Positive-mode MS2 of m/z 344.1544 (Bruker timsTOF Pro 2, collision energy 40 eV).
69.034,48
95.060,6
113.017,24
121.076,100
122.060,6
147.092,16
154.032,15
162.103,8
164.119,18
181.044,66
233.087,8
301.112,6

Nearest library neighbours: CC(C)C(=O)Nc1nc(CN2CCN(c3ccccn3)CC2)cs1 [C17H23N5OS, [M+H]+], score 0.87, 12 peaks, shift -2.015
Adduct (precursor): [M+H]+
Proposed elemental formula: C17H21N5OS
Which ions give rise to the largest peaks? 181.044 C8H9N2OS+; 121.076 C7H9N2+; 69.034 C4H5O+
Canonical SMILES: O=C(Nc1nc(CN2CCN(c3ccccn3)CC2)cs1)C1CC1
What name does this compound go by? N-(4-{[4-(pyridin-2-yl)piperazin-1-yl]methyl}-1,3-thiazol-2-yl)cyclopropanecarboxamide
